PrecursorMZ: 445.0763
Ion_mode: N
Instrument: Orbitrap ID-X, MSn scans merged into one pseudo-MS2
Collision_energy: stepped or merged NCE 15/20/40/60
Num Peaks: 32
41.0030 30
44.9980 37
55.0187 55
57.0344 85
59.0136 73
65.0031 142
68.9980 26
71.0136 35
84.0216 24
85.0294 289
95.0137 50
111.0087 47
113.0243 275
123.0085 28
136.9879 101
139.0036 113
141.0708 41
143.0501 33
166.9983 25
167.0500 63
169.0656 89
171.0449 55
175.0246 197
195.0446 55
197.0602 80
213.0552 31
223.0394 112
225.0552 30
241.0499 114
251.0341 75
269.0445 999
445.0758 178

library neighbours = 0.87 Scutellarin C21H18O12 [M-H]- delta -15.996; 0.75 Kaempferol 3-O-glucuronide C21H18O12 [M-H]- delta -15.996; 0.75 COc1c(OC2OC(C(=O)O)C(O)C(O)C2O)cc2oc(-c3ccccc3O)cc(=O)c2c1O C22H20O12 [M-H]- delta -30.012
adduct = [M-H]-
candidate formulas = C15H19N4O10P (-0.7 ppm), C14H22F3N4O3PS2 (+2.9 ppm), C21H18O11 (-3.0 ppm), C13H20ClFN4O10 (-3.6 ppm); 183 CHNOPSFCl formulas within 5 ppm
formula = C21H18O11
fragments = 269.0445 C15H9O5-, 175.0246 C6H7O6-, 113.0243 C5H5O3-, 85.0294 C4H5O2-, 65.0031 C4HO-
diagnostic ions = 175.0246 = glucuronate minus water; 113.0243 = hexuronic-acid or hexose ring fragment; 59.0136 = acetate or sugar cross-ring ion
class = Phenylpropanoids and polyketides > Flavonoids > Flavonoid glycosides
np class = Shikimates and Phenylpropanoids; Flavonoids
groups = carboxylic acid, phenol, alcohol, glycoside, benzene ring
smiles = O=C(O)C1OC(Oc2cc3oc(-c4ccccc4)cc(=O)c3c(O)c2O)C(O)C(O)C1O
name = Baicalin
reported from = Scutellaria baicalensis, Scutellaria lateriflora and 22 more
